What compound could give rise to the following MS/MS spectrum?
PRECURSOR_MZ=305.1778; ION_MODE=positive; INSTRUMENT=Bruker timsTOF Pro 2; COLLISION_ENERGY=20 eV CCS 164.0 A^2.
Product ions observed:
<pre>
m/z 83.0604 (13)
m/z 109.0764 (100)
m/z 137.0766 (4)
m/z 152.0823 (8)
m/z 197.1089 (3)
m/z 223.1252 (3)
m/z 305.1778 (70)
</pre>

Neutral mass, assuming [M+H]+: 305.1778 - 1.0073 = 304.1705 Da.
Formula: C16H21FN4O, +1.9 ppm, RDBE 8 (one of 17 candidates at 10 ppm).
Reading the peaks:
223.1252 C12H16FN2O+, loss of C4H6N2
197.1089 C10H14FN2O+, loss of C6H8N2
152.0823 C7H10N3O+, loss of C9H12FN
137.0766 C9H10F+, loss of C7H12N4O
109.0764 C6H9N2+, loss of C10H13FN2O
83.0604 C4H7N2+, loss of C12H15FN2O
Cleavage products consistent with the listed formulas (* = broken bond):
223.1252 *C(C)NC(=O)NCCc1ccc(F)cc1C
197.1089 *NC(=O)NCCc1ccc(F)cc1C
152.0823 *C(=O)NC(C)c1cnn(C)c1
137.0766 *CCc1ccc(F)cc1C
Everything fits 1-[2-(4-fluoro-2-methylphenyl)ethyl]-3-[1-(1-methyl-1H-pyrazol-4-yl)ethyl]urea, C16H21FN4O, SMILES Cc1cc(F)ccc1CCNC(=O)NC(C)c1cnn(C)c1.
